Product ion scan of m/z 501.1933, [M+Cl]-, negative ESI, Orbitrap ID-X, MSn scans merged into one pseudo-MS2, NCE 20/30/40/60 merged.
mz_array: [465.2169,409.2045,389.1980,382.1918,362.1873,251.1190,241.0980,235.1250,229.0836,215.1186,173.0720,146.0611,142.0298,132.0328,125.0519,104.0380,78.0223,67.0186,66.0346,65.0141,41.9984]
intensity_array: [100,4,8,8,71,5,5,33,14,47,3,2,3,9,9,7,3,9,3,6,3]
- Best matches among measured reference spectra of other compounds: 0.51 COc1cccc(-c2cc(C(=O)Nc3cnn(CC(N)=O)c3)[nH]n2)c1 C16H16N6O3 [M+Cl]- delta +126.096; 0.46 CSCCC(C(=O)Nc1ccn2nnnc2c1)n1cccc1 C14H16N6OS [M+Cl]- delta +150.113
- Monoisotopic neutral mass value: 466.2241
- Which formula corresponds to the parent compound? C23H27FN8O2
- Give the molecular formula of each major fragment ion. 465.2169 C23H26FN8O2-, 235.1250 C13H16FN2O-, 215.1186 C13H15N2O-
- how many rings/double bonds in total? 14
- Which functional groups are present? amide, benzene ring, piperidine, aryl fluoride
- Structural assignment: O=C(Nc1ccc(F)c(NC(=O)C2CCCCC2)c1)C1CCN(c2ccc3nnnn3n2)CC1
